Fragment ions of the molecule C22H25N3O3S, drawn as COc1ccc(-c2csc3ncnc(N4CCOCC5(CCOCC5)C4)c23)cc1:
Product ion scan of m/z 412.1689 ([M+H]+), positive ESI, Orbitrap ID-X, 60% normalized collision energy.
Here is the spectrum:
x=284.085, height=100, annotation=C15H14N3OS+ / x=269.061, height=41 / x=268.054, height=12, annotation=C14H10N3OS+ / x=257.074, height=26, annotation=C14H13N2OS+ / x=256.054, height=27, annotation=C13H10N3OS+ / x=241.067, height=11 / x=240.058, height=18, annotation=C13H10N3S+ / x=214.043, height=8, annotation=C11H8N3S+
